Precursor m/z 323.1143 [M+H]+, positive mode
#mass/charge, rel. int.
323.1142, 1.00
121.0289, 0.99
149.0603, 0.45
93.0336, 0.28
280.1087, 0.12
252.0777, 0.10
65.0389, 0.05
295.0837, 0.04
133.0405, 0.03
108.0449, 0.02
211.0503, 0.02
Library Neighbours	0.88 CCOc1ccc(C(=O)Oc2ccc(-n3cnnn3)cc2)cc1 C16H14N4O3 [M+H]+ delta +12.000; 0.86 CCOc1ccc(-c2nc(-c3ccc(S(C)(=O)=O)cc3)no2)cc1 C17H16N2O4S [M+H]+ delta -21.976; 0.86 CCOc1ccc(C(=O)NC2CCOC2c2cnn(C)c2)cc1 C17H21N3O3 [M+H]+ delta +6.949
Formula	C17H14N4O3
Fragments	295.0837 C15H11N4O3+, 93.0336 C6H5O+, 65.0389 C5H5+
Smiles	CCOc1ccc(-c2nnc(-c3cnc4onc(C)c4c3)o2)cc1
Instrument	Bruker timsTOF Pro 2
Collision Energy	stepped 20/40/60 eV
Ccs	180.8
